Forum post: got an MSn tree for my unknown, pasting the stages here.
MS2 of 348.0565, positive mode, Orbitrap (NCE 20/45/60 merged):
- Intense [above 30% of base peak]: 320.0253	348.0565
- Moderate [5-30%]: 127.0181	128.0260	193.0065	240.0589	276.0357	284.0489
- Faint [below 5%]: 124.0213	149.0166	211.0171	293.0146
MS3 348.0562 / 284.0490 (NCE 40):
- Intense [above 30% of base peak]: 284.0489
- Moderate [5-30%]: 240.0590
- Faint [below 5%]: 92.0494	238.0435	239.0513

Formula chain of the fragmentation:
C16H15ClN3O2S+, minus C2H5Cl gives C14H10N3O2S+
{"adduct": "[M+H]+", "formula": "C16H14ClN3O2S", "smiles": "CCOC(=O)c1sc2ncnc(Nc3ccc(Cl)cc3)c2c1C"}
